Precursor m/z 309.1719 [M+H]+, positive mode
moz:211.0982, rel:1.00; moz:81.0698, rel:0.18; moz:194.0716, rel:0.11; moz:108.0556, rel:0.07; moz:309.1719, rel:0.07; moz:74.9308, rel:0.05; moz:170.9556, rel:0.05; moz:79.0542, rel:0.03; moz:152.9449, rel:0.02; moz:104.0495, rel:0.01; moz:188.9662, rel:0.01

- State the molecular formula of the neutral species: C18H20N4O
- Assign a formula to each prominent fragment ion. 211.0982 C12H11N4+; 194.0716 C12H8N3+; 81.0698 C6H9+
- Proposed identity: Derenofylline
- Resolved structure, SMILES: C1CC(O)CCC1Nc1nc(-c2ccccc2)nc2[nH]ccc12
- Instrument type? Orbitrap ID-X
- Collision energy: NCE 45
